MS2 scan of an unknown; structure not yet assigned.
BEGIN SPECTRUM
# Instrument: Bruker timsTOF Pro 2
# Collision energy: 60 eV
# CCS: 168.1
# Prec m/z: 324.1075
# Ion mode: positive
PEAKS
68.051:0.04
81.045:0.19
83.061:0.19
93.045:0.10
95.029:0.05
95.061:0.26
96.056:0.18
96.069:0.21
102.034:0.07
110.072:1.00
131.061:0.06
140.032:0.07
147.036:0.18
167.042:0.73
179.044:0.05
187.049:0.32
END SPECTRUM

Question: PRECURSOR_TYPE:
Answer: [M+H]+
Question: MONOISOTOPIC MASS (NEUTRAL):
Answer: 323.0994
Question: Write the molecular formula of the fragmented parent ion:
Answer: C14H13F3N5O+
Question: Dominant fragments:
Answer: 187.049 C8H6F3N2+, 110.072 C5H8N3+, 83.061 C4H7N2+
Question: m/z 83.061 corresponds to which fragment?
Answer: C4H7N2+
Question: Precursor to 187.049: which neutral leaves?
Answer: C6H7N3O
Question: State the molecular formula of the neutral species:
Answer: C14H12F3N5O
Question: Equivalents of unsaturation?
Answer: 10
Question: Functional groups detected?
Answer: amide, benzene ring, imidazole, pyrazole, trifluoromethyl
Question: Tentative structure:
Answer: FC(F)(F)c1nc2ccccc2n1CC(=O)Nc1cnn(C)c1
